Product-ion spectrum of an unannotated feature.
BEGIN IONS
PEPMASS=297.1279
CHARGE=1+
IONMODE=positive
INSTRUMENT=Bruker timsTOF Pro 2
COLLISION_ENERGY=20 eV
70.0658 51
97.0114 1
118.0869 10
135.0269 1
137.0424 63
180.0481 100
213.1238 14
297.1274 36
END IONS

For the [M+H]+ case the neutral comes to 297.1279 - 1.0073 = 296.1206 Da.
With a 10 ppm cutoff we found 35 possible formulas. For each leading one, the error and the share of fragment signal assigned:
C14H20N2O3S +3.9 ppm, 100%
C8H21N6O2PS +7.4 ppm, 99%
C11H18F2N2O5 +7.6 ppm, 73%
Tie-break: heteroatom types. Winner C14H20N2O3S (+3.9 ppm, RDBE 6); runner-up C8H21N6O2PS needs more element kinds.
Top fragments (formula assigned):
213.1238 C10H17N2O3+, loss of C4H4S
180.0481 C9H10NOS+, loss of C5H11NO2
137.0424 C8H9S+, loss of C6H12N2O3
118.0869 C5H12NO2+, loss of C9H9NOS
70.0658 C4H8N+, loss of C10H13NO3S; pyrrolinium (proline/pyrrolidine immonium)
Fragments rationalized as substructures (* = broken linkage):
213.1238 *C1CCCN1C(=O)NC1COCC1OC
180.0481 *C(=O)N1CCCC1c1cccs1
137.0424 *CCCC(*)c1cccs1
118.0869 *NC1COCC1OC
Record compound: rac-N-[(3R,4R)-4-methoxyoxolan-3-yl]-2-(thiophen-2-yl)pyrrolidine-1-carboxamide [C14H20N2O3S] C(=O)(NC1COCC1OC)N1CCCC1c1cccs1
